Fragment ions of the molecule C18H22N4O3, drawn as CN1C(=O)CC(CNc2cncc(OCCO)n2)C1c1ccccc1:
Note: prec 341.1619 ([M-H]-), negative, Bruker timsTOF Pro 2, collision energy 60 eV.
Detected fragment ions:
m/z 83.025/77  94.016/32  95.026/466  109.029/236  110.037/999  122.036/269  124.052/88  134.036/52  146.034/25  148.053/51.
Ion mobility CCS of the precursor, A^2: 185.4
